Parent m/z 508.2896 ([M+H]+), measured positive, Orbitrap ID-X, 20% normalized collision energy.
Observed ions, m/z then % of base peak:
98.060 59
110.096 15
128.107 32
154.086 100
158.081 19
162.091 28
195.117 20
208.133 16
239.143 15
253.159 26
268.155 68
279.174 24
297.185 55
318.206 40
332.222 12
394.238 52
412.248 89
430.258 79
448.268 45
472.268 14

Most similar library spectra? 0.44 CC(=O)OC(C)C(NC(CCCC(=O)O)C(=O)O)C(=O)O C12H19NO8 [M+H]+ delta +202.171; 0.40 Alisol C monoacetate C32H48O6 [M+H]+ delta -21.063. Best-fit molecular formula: C27H41NO8. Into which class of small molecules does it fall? Lipids and lipid-like molecules > Fatty Acyls. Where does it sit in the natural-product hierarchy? Fatty acids; Fatty amides. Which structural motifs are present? ester, amide, alcohol, epoxide. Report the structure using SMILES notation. CC(=O)OC(C)C=CC(=O)NC1CC(C)C(CC=C(C)C=CC2OC(C)(O)CC3(CO3)C2O)OC1C. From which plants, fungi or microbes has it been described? Burkholderia thailandensis.
